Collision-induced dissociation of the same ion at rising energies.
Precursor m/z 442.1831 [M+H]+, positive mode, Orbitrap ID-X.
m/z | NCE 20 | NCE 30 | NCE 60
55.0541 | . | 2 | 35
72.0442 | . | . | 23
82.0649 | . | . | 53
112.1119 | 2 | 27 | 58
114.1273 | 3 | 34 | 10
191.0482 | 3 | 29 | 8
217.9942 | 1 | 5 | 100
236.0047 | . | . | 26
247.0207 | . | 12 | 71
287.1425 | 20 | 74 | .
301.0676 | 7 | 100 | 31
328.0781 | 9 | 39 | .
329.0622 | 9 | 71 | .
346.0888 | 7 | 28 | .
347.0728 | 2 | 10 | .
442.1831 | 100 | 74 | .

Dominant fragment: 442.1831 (C20H32N3O4S2+) at low energy, 217.9942 (C7H8NO3S2+) at high energy.
Question: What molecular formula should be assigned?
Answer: C20H31N3O4S2
Question: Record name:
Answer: 1-{[4-(DIMETHYLCARBAMOYL)THIOPHEN-2-YL]SULFONYL}-N-(4-METHYLCYCLOHEXYL)PIPERIDINE-4-CARBOXAMIDE
Question: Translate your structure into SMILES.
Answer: s1cc(C(=O)N(C)C)cc1S(=O)(=O)N1CCC(C(=O)NC2CCC(C)CC2)CC1
